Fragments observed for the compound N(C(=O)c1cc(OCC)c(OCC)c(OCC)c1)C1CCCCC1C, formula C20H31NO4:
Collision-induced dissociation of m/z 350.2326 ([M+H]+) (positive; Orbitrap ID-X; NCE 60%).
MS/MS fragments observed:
| m/z | rel. int. |
|---|---|
| 55.054 | 59 |
| 69.070 | 5 |
| 81.033 | 17 |
| 91.054 | 5 |
| 97.101 | 9 |
| 109.028 | 100 |
| 109.064 | 8 |
| 127.039 | 70 |
| 137.059 | 15 |
| 155.070 | 33 |
| 183.101 | 14 |
| 209.081 | 4 |
